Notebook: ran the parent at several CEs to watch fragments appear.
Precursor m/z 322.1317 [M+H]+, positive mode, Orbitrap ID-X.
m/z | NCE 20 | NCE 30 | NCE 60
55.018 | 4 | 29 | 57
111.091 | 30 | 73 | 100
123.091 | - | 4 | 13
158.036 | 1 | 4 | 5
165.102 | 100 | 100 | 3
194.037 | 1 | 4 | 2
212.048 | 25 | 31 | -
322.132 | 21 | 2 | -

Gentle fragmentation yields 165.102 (C9H13N2O+) as the main ion, while stronger fragmentation makes 111.091 (C6H11N2+) the main ion.
{"fragments": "212.048 C10H11ClNO2+; 165.102 C9H13N2O+; 123.091 C7H11N2+; 111.091 C6H11N2+; 55.018 C3H3O+", "formula": "C16H20ClN3O2", "smiles": "O=C(CCn1nc(C)c(C)c1C)Nc1cc(Cl)ccc1OC"}
